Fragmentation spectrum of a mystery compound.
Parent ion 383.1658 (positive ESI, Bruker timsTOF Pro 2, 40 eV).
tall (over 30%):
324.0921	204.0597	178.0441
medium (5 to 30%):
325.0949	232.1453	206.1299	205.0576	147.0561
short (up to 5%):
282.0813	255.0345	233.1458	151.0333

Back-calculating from [M+H]+, 383.1658 - 1.0073 yields a neutral mass of 382.1585 Da.
97 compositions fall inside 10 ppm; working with C19H22N6OS (+2.5 ppm; RDBE 12).
Peak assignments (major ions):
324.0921 C16H14N5OS+, loss of C3H9N
282.0813 C14H12N5S+, loss of C5H11NO
232.1453 C13H18N3O+, loss of C6H5N3S
206.1299 C11H16N3O+, loss of C8H7N3S
204.0597 C10H10N3S+, loss of C9H13N3O
178.0441 C8H8N3S+, loss of C11H15N3O
147.0561 C8H7N2O+, loss of C11H16N4S
The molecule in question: N-propyl-6-(4-{thieno[2,3-d]pyrimidin-4-yl}piperazin-1-yl)pyridine-3-carboxamide (C19H22N6OS), SMILES c1cc(N2CCN(c3ncnc4sccc34)CC2)ncc1C(=O)NCCC.
